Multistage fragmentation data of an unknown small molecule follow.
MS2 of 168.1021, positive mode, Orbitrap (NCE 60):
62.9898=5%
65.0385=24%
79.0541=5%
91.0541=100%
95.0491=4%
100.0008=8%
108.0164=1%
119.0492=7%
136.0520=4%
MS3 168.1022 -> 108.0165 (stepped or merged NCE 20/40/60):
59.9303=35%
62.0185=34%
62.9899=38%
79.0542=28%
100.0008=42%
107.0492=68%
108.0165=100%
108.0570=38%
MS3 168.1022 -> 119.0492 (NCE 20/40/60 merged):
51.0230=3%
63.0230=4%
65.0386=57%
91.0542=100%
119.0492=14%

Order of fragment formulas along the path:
C9H14NO2+ -(CH7NO)-> C8H7O+
Precursor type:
[M+H]+
Formula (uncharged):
C9H13NO2
Likely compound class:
Benzenoids > Phenols > Methoxyphenols
Structure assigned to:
4-(2-Aminoethyl)-2-methoxyphenol
Propose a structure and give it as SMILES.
COc1cc(CCN)ccc1O
